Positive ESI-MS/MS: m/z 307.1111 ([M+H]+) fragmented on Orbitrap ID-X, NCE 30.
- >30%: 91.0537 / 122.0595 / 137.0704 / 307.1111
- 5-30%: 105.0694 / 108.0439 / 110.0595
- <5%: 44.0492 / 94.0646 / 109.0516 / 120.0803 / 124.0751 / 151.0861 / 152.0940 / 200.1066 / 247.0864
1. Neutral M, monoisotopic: 306.1038
2. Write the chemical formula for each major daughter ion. 137.0704 C7H9N2O+, 122.0595 C7H8NO+, 110.0595 C6H8NO+, 108.0439 C6H6NO+, 91.0537 C7H7+
3. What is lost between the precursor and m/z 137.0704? C8H10O2S
4. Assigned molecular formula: C15H18N2O3S
5. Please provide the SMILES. COc1ncccc1CN(C)S(=O)(=O)Cc1ccccc1
6. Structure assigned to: N-[(2-METHOXYPYRIDIN-3-YL)METHYL]-N-METHYL-1-PHENYLMETHANESULFONAMIDE
